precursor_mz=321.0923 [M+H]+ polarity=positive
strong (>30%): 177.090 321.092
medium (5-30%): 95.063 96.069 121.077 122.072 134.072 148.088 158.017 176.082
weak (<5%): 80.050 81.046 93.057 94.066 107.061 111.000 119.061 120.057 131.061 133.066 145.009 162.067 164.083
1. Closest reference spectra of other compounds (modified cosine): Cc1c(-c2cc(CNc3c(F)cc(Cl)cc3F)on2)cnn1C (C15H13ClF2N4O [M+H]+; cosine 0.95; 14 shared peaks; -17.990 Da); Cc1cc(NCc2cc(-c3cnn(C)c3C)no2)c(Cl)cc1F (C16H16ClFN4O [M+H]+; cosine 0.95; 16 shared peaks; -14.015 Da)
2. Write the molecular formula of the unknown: C15H14ClFN4O
3. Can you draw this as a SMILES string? Cc1c(-c2cc(CNc3c(F)cccc3Cl)on2)cnn1C
4. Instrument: Bruker timsTOF Pro 2
5. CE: 20/40/60 eV combined
6. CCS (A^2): 179.2
